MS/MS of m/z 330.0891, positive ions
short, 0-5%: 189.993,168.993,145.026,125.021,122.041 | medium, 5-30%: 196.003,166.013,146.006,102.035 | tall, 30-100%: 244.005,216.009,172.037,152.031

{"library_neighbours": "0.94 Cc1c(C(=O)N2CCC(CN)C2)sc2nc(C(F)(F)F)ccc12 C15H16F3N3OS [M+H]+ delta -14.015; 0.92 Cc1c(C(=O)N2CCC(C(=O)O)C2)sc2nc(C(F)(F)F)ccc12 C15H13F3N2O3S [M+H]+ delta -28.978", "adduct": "[M+H]+", "formula": "C14H14F3N3OS", "groups": "amide, primary amine, pyridine, pyrrolidine, thiophene, trifluoromethyl", "name": "(3S)-1-[3-methyl-6-(trifluoromethyl)thieno[2,3-b]pyridine-2-carbonyl]pyrrolidin-3-amine", "smiles": "Cc1c(C(=O)N2CCC(N)C2)sc2nc(C(F)(F)F)ccc12", "instrument": "Bruker timsTOF Pro 2", "collision_energy": "60 eV", "ccs": "174.8"}
